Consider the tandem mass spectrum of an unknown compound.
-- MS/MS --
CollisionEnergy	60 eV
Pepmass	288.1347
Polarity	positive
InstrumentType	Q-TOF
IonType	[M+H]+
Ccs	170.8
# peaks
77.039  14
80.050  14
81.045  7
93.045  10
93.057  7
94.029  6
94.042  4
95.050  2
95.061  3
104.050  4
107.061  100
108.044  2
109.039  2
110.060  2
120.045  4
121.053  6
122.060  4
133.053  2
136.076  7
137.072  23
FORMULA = C15H17N3O3
SMILES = COc1ccc(NC(=O)Cn2cc3c(n2)CCOC3)cc1
NAME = N-(4-methoxyphenyl)-2-{2H,4H,6H,7H-pyrano[4,3-c]pyrazol-2-yl}acetamide
